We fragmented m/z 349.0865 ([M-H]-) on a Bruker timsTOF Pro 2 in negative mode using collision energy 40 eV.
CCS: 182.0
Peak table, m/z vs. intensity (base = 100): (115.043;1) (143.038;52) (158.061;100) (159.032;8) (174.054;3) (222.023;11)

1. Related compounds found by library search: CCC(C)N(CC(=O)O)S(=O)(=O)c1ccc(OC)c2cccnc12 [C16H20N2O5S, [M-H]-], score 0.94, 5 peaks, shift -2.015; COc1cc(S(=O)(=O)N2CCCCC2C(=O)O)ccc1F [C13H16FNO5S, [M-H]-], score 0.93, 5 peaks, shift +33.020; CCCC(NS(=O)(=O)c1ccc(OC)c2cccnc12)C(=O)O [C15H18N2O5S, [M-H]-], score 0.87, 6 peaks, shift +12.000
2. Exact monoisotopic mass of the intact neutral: 350.0936
3. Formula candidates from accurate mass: C16H18N2O5S (+0.4 ppm), C19H15ClN4O (+1.0 ppm), C9H13ClF2N10O (+2.1 ppm), C11H24FO7PS (-7.6 ppm); 113 CHNOPSFCl formulas within 10 ppm
4. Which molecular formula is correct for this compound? C16H18N2O5S
5. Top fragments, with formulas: 222.023 C10H8NO3S-; 158.061 C10H8NO-
6. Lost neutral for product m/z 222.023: C6H9NO2
7. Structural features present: carboxylic acid, methoxy, sulfonamide, benzene ring, pyridine, piperidine
8. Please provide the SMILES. COc1ccc(S(=O)(=O)N2CCCCC2C(=O)O)c2ncccc12
